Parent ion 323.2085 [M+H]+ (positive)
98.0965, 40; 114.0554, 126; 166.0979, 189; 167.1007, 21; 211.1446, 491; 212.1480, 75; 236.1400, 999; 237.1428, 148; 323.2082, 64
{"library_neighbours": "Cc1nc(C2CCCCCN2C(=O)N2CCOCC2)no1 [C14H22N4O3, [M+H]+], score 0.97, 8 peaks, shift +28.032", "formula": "C16H26N4O3", "fragments": "236.1400 C12H18N3O2+, 211.1446 C11H19N2O2+, 166.0979 C8H12N3O+, 114.0554 C5H8NO2+, 98.0965 C6H12N+", "smiles": "CC(C)c1nc(C2CCCCCN2C(=O)N2CCOCC2)no1", "name": "1-(morpholine-4-carbonyl)-2-[5-(propan-2-yl)-1,2,4-oxadiazol-3-yl]azepane", "instrument": "Bruker timsTOF Pro 2", "collision_energy": "20 eV", "ccs": "176.1"}
